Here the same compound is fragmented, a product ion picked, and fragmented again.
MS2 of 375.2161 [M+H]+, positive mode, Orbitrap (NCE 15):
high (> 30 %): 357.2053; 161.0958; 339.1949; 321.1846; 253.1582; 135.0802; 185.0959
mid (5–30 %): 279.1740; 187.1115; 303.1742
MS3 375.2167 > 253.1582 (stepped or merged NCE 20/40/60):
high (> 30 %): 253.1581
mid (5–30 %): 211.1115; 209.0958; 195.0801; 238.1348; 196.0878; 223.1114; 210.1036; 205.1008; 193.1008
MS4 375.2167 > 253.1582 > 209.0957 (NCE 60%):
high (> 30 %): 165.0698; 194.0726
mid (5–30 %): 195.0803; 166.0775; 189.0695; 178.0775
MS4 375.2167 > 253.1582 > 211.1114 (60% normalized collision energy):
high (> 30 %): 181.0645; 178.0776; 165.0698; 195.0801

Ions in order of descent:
C22H31O5+ -(C4H10O4)-> C18H21O+ -(C3H8)-> C15H13O+
C22H31O5+ -(C4H10O4)-> C18H21O+ -(C3H6)-> C15H15O+
Formula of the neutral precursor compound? C22H30O5
Molecule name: methylprednisolone
Please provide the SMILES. CC1CC2C(C(O)CC3(C)C2CCC3(O)C(=O)CO)C2(C)C=CC(=O)C=C12
